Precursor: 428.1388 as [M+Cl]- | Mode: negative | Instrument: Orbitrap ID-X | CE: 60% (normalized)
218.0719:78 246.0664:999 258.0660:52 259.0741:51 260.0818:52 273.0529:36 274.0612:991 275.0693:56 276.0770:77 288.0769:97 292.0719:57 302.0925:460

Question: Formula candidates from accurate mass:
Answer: C15H23N9O2S (-0.4 ppm), C22H23N3O4 (+1.4 ppm), C20H25F2N3OS (+1.9 ppm), C10H26F3N9S2 (-2.7 ppm), C14H27F4N3O3S (-3.9 ppm); 47 CHNOPSFCl formulas within 5 ppm
Question: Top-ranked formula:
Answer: C22H23N3O4
Question: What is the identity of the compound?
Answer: Erlotinib
Question: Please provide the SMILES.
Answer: O(CCOC)c1cc2ncnc(Nc3cccc(C#C)c3)c2cc1OCCOC
